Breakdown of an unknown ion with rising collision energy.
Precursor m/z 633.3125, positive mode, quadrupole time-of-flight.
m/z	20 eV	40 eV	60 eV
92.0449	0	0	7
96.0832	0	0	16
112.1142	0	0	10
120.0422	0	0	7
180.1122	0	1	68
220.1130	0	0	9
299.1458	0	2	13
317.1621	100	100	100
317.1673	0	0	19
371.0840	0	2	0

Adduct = [2M+H]+
Formula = C16H20N4O3
Smiles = Cc1noc(CC2(O)CCCN(C(=O)Cc3cccnc3)C2)n1
